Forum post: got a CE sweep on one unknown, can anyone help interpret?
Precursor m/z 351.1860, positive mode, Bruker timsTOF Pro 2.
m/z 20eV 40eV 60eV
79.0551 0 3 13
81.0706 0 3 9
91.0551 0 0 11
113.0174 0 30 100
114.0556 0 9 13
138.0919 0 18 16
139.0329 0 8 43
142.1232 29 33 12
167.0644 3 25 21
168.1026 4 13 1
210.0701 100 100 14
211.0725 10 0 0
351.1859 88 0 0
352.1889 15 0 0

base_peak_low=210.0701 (C9H12N3OS+); base_peak_high=113.0174 (C4H5N2S+)
What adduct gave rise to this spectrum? [M+H]+
Main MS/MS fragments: 210.0701 C9H12N3OS+, 168.1026 C9H14NO2+, 167.0644 C8H11N2S+, 142.1232 C8H16NO+, 139.0329 C6H7N2S+, 138.0919 C8H12NO+, 113.0174 C4H5N2S+, 91.0551 C7H7+
Elemental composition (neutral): C17H26N4O2S
Compound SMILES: O=C(NC1CCN(c2nccs2)CC1)N1CCC2(CCCOC2)C1
